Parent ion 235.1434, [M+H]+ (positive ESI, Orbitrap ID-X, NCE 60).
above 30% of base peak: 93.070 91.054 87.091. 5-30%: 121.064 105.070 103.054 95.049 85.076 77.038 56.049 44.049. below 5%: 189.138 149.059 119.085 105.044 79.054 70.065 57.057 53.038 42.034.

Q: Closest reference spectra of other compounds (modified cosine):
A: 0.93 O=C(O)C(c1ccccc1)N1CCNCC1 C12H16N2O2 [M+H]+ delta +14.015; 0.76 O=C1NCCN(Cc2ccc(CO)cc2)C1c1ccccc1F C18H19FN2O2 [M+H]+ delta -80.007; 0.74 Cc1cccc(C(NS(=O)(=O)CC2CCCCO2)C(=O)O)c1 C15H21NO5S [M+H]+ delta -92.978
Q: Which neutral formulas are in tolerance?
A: C8H19ClN6 (+0.6 ppm), C13H18N2O2 (-3.0 ppm), C6H15FN8O (+3.6 ppm)
Q: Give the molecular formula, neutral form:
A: C13H18N2O2
Q: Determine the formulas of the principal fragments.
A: 93.070 C7H9+, 91.054 C7H7+, 87.091 C4H11N2+
Q: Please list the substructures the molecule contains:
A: carboxylic acid; secondary amine; tertiary amine; benzene ring; piperazine
Q: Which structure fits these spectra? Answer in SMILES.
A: Cc1cccc(C(C(=O)O)N2CCNCC2)c1
